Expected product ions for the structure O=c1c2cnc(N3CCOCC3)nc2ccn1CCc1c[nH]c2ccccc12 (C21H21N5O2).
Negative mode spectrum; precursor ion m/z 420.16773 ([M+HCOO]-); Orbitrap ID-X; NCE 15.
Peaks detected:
peak_mz | 44.99760 | 231.08815 | 374.16190
Height | 17 | 17 | 100
